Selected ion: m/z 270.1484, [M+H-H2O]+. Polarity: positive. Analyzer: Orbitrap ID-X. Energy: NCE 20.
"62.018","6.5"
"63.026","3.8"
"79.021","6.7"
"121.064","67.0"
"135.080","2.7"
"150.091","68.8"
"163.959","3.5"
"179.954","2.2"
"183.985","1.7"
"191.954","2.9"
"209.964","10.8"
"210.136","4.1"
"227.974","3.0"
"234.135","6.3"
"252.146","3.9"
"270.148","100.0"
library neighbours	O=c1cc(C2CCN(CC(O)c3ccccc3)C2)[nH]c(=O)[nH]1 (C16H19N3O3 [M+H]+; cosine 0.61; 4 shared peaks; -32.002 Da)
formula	C17H21NO3
smiles	CC(NCCc1ccc(O)cc1)C(O)c1ccc(O)cc1
name	ritodrine
